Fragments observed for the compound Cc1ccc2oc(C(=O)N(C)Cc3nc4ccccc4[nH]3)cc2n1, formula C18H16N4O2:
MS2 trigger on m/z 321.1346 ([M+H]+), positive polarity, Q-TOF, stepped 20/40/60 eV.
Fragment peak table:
HIGH (>30%): m/z 131.0612, 191.0825, 321.1352
MID (5-30%): m/z 104.0500, 160.0401, 134.0608, 77.0390
